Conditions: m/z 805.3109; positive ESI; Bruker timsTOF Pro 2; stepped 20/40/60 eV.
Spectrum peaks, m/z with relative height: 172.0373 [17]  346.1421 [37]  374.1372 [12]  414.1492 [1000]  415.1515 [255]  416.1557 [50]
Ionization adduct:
[2M+Na]+
Assigned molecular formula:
C21H23F2NO4
Translate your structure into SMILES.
COc1ccc(C(=O)NCC2(c3ccccc3)CCOCC2)c(OC(F)F)c1
Any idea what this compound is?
2-(difluoromethoxy)-4-methoxy-N-[(4-phenyloxan-4-yl)methyl]benzamide
